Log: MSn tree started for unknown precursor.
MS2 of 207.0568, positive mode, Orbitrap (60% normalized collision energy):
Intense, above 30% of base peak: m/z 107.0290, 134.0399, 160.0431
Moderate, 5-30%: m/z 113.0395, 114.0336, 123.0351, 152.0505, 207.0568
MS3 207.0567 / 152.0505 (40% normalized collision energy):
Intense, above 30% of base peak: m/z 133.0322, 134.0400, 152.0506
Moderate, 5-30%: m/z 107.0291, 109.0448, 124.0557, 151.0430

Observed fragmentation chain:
C10H8FN2O2+, minus C2HNO gives C8H7FNO+
ADDUCT	[M+H]+
FORMULA	C10H7FN2O2
SMILES	O=C(O)c1ccn(-c2ccc(F)cc2)n1
